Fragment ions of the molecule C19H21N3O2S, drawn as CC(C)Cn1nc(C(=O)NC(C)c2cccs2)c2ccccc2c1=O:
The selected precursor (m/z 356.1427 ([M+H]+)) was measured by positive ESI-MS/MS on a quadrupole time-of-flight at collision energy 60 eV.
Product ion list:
- 111.0268: 100 <C6H7S+>
- 130.0293: 54 <C8H4NO+>
- 145.0402: 33 <C8H5N2O+>
- 77.0387: 22 <C6H5+>
- 102.0342: 19
- 90.0342: 18
- 117.0456: 14 <C7H5N2+>
- 67.0544: 8
Collision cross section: 186.4
